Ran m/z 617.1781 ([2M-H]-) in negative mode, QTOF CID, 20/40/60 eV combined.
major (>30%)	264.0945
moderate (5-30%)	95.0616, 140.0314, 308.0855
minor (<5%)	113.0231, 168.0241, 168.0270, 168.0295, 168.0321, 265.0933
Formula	C14H13F2N3O3
Groups	carboxylic acid, amide, benzene ring, pyrazole, aryl fluoride
Smiles	Cc1cc(C(=O)NC(C(=O)O)c2ccc(F)c(F)c2)n(C)n1
